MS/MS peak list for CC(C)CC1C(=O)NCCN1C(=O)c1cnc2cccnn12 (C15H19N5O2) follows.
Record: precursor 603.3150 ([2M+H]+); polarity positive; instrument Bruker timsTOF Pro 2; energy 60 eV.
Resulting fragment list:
intense (over 30%) at m/z 146.0362 / 189.0786.
moderate (5 to 30%) at m/z 99.0542 / 155.1183 / 274.1672.
CCS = 239.2
